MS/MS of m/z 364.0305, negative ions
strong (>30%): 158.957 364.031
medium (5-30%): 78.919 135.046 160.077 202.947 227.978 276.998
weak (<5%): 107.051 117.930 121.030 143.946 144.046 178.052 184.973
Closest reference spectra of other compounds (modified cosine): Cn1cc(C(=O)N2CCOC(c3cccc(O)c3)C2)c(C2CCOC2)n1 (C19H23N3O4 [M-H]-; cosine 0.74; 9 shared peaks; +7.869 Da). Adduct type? [M-H]-. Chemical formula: C15H16BrN3O3. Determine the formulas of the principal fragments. 227.978 C7H7BrN3O-; 160.077 C10H10NO-; 158.957 C4H4BrN2-; 143.946 C4H3BrN-; 135.046 C8H7O2-; 78.919 Br-. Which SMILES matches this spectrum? Cc1n[nH]c(C(=O)N2CCOC(c3cccc(O)c3)C2)c1Br. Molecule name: 3-[4-(4-bromo-3-methyl-1H-pyrazole-5-carbonyl)morpholin-2-yl]phenol. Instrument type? Bruker timsTOF Pro 2. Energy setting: stepped 20/40/60 eV. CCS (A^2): 181.9.
